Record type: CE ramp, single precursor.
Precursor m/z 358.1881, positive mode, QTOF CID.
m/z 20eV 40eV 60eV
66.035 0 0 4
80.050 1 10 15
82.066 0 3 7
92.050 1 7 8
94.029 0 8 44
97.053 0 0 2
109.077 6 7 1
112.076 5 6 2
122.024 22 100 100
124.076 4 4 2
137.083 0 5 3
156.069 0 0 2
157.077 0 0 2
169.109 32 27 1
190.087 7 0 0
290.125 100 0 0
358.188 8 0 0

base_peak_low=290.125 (C13H16N5O3+); base_peak_high=122.024 (C6H4NO2+)
Q: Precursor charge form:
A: [M+H]+
Q: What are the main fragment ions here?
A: 290.125 C13H16N5O3+; 169.109 C7H13N4O+; 122.024 C6H4NO2+; 94.029 C5H4NO+; 80.050 C5H6N+
Q: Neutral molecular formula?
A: C18H23N5O3
Q: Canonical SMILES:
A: COC1CN(C(=O)c2ccc(OC3CCCC3)nc2)CC1c1c[nH]nn1
Q: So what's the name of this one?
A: 2-(cyclopentyloxy)-5-[(3S,4S)-3-methoxy-4-(1H-1,2,3-triazol-4-yl)pyrrolidine-1-carbonyl]pyridine
